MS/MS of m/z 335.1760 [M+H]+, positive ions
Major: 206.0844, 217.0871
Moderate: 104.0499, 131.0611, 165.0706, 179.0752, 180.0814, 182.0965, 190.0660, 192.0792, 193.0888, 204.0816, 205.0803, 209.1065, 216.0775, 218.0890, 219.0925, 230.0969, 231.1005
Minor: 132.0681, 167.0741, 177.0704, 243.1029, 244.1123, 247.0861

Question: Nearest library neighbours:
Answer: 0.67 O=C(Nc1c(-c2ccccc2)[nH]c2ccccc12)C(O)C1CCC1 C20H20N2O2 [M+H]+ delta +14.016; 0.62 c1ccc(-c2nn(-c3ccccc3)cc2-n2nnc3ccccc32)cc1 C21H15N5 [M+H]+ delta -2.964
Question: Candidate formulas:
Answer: C14H22N8S (-0.3 ppm), C21H22N2O2 (+1.8 ppm), C11H23FN8OS (-3.7 ppm), C16H22F4N2O (+5.7 ppm); 39 CHNOPSFCl formulas within 10 ppm
Question: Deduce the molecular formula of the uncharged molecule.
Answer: C21H22N2O2
Question: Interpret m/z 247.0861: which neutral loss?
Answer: C5H12O
Question: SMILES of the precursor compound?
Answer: CCOC1CC(C(=O)Nc2c(-c3ccccc3)[nH]c3ccccc23)C1
Question: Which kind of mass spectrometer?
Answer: Bruker timsTOF Pro 2
Question: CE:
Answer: 60 eV
Question: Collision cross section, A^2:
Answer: 181.6
